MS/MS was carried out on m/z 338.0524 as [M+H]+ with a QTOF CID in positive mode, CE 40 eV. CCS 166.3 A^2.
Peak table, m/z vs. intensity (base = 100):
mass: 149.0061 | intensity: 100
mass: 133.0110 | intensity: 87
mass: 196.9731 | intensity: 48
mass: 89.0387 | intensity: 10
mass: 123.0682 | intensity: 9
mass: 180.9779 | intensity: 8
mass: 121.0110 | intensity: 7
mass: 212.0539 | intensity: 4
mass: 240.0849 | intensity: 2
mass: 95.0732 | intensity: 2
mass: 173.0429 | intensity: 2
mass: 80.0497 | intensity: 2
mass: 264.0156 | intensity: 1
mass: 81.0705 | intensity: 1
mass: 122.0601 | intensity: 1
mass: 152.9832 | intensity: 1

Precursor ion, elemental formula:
C15H16NO4S2+
The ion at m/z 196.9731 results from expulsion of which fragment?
C7H11NO2
Which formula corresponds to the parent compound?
C15H15NO4S2
Please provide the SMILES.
O=C(O)C1CC2CCC1N2S(=O)(=O)c1csc2ccccc12
